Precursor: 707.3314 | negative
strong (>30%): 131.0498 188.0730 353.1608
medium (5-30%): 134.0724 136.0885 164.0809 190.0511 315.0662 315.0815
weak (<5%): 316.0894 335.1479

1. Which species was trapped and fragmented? [2M-H]-
2. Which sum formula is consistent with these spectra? C19H22N4O3
3. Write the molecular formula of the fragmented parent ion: C38H43N8O6-
4. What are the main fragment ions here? 353.1608 C19H21N4O3-; 188.0730 C11H10NO2-; 136.0885 C7H10N3-; 134.0724 C7H8N3-; 131.0498 C9H7O-
5. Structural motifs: amide, benzene ring, furan
6. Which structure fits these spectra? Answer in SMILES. Cc1n[nH]c(C2CCOC2CN(C)C(=O)c2oc3ccccc3c2C)n1
7. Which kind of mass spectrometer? Bruker timsTOF Pro 2
8. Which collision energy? 60 eV
9. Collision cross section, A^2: 256.0
